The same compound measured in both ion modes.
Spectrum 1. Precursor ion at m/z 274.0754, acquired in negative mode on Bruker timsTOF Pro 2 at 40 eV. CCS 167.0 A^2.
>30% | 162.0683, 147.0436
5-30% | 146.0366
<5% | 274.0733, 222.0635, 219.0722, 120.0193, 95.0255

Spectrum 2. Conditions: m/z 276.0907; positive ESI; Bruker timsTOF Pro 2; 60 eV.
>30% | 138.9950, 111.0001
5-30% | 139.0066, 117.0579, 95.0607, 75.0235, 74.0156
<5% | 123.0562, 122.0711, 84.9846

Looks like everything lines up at 275.0827 from 274.0754 as [M-H]-, 275.0834 from 276.0907 as [M+H]+ neutral.
formula	C14H14ClN3O
fragments	from the [M-H]- precursor, 222.0635 C13H8N3O-; 147.0436 C7H5N3O-; 146.0366 C7H4N3O-
smiles	CC(C)c1ncc(NC(=O)c2ccccc2Cl)cn1
